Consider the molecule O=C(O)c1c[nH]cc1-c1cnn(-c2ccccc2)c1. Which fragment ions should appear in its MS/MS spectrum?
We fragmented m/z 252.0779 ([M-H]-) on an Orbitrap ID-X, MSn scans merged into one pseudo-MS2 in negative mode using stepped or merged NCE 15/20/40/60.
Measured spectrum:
104.038 = 46
105.046 = 3
141.046 = 7 C9H5N2-
154.066 = 6
180.069 = 9
181.077 = 38
208.087 = 100 C13H10N3-
252.077 = 10 C14H10N3O2-
